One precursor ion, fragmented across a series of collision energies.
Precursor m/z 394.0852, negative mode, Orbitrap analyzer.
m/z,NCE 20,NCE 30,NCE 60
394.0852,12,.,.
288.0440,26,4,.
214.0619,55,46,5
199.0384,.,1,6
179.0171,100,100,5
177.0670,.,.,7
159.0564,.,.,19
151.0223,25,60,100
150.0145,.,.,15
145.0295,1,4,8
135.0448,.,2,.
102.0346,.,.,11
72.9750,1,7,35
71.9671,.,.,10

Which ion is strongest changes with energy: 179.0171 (C9H7O2S-) at the low end, 151.0223 (C8H7OS-) at the high end.
Adduct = [M-H]-
Fragments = 179.0171 C9H7O2S-; 159.0564 C9H7N2O-; 151.0223 C8H7OS-; 150.0145 C8H6OS-; 72.9750 C2HOS-
Formula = C20H17N3O4S
Smiles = Cn1c(COc2ccc(CC3SC(=O)NC3=O)cc2)nc2ccccc2c1=O
Name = Balaglitazone
